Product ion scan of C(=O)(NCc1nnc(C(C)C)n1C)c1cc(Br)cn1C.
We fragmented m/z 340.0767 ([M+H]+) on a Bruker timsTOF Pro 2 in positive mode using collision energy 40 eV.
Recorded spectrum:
111.0797 <4>
126.1033 <15>
138.1032 <41>
157.9608 <9>
181.1089 <21>
185.9556 <100>
